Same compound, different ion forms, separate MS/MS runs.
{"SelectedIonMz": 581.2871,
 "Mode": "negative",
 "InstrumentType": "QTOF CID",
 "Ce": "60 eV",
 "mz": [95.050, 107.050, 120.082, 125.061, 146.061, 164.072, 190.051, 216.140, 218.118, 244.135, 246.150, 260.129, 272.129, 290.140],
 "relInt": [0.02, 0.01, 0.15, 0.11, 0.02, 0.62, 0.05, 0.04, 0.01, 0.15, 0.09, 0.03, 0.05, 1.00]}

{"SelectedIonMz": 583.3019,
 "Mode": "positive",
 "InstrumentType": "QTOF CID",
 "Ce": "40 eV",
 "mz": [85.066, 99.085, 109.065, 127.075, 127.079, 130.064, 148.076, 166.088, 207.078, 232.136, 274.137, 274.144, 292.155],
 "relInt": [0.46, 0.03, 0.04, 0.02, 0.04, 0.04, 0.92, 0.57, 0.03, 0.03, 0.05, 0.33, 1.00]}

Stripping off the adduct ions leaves 291.1472 from 581.2871 as [2M-H]-, 291.1473 from 583.3019 as [2M+H]+.
Which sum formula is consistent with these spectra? C16H21NO4. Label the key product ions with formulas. from the [2M-H]- precursor, 290.140 C16H20NO4-, 244.135 C15H18NO2-, 164.072 C9H10NO2-, 125.061 C7H9O2-, 120.082 C8H10N-. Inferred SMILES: O1CCCCC1CC(=O)Nc1cccc(CCC(=O)O)c1.
